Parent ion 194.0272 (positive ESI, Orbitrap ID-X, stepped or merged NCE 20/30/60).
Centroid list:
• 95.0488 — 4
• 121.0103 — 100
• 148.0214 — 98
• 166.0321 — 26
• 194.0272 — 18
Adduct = [M+H]+
Neutral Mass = 193.0197
Neutral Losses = CO (carbon monoxide) to 166.0321; CH2O2 (formic acid (or H2O + CO)) to 148.0214
Formula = C9H7NO2S
Name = 1,2-Benzisothiazole-3-acetic acid
Smiles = O=C(O)Cc1nsc2ccccc12
